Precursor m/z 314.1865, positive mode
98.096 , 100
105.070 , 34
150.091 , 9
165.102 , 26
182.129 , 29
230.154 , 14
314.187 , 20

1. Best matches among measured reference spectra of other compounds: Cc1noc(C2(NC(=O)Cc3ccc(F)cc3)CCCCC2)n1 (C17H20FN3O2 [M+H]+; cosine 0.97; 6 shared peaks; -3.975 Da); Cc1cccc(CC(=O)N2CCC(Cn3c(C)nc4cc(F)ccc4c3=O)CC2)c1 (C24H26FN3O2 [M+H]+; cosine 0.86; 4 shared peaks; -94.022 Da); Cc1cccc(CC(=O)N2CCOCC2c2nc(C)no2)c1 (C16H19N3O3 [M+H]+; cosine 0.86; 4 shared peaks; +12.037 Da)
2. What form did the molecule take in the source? [M+H]+
3. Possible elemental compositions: C18H23N3O2 (+0.6 ppm), C8H21F2N9O2 (+1.9 ppm), C13H26F3N3S (-2.3 ppm), C12H29Cl2N5 (-2.5 ppm), C15H24FN3O3 (-3.0 ppm); 13 CHNOPSFCl formulas within 5 ppm
4. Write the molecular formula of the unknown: C18H23N3O2
5. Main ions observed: 230.154 C15H20NO+, 182.129 C9H16N3O+, 165.102 C9H13N2O+, 150.091 C9H12NO+, 105.070 C8H9+, 98.096 C6H12N+
6. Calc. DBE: 9
7. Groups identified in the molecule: amide; benzene ring
8. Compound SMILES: Cc1noc(C2(NC(=O)Cc3ccccc3C)CCCCC2)n1
9. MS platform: Orbitrap ID-X
10. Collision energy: NCE 20
